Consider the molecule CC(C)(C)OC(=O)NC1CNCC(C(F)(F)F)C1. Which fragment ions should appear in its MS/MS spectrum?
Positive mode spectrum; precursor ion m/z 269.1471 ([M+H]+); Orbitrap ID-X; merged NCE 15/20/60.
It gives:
HIGH: 152.0680 [C6H9F3N+]; 213.0847 [C7H12F3N2O2+]. MID: 56.0492 [C3H6N+]; 169.0947 [C6H12F3N2+]. LOW: 42.0336 [C2H4N+]; 57.0696 [C4H9+]; 132.0617 [C6H8F2N+]; 269.1475 [C11H20F3N2O2+].
